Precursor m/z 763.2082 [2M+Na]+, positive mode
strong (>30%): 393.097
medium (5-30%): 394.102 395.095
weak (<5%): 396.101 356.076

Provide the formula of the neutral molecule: C20H19ClN2O3
State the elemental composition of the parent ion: C40H38Cl2N4NaO6+
Which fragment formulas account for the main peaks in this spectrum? 393.097 C20H19ClN2NaO3+
Anyone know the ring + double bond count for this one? 12
MS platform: Bruker timsTOF Pro 2
CE: stepped 20/40/60 eV
CCS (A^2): 262.6
